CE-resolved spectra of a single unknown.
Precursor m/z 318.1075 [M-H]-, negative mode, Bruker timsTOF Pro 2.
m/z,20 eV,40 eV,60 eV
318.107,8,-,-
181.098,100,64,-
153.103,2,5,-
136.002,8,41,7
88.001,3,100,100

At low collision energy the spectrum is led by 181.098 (C9H13N2O2-); at high energy, 88.001 (C3F2N-) takes over.
{"formula": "C13H16F3N3O3", "smiles": "O=C(CNC(=O)c1ncoc1C(F)(F)F)NC1CCCCC1"}
